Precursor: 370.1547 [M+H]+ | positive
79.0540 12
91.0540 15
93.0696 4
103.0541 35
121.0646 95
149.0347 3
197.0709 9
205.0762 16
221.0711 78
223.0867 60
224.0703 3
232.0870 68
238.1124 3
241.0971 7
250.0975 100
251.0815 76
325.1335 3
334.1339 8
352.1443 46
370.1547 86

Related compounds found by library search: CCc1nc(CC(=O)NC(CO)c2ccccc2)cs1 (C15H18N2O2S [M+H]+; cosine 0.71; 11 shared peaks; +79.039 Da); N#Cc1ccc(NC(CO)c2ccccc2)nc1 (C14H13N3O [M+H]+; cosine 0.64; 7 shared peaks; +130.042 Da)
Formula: C23H19N3O2
Major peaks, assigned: 352.1443 C23H18N3O+; 251.0815 C15H11N2O2+; 250.0975 C15H12N3O+; 232.0870 C15H10N3+; 223.0867 C14H11N2O+; 221.0711 C14H9N2O+; 121.0646 C8H9O+; 103.0541 C8H7+
Canonical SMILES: c1ccc(C2COC(c3cccc(C4=NC(c5ccccc5)CO4)n3)=N2)cc1
Which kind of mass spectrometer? Orbitrap ID-X
Collision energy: NCE 30
